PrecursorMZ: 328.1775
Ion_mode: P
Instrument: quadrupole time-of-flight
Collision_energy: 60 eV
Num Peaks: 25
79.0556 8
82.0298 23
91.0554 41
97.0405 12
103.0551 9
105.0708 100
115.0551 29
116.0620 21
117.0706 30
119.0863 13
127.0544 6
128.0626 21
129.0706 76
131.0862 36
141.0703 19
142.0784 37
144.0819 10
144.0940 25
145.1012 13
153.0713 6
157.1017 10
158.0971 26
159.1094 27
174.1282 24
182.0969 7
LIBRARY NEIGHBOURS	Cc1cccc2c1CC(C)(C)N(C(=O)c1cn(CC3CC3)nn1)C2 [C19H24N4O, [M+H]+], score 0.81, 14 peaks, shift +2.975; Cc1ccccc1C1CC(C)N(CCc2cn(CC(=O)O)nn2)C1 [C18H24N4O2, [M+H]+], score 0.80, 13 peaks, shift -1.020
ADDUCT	[M+H]+
NEUTRAL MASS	327.1695
FORMULA	C17H21N5O2
SMILES	c1(C(=O)N2CCC(C)(c3ccc(C)cc3)C2)cn(CC(N)=O)nn1
